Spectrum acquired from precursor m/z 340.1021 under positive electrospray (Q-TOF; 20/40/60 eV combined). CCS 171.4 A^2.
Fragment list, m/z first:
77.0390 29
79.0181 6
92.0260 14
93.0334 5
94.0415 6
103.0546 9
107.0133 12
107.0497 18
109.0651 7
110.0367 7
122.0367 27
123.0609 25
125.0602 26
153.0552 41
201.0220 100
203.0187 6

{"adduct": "[M+H]+", "formula": "C16H18FNO4S", "groups": "methoxy; sulfonamide; benzene ring; aryl fluoride", "smiles": "COc1ccc(S(=O)(=O)NCCc2ccc(F)cc2)c(OC)c1"}
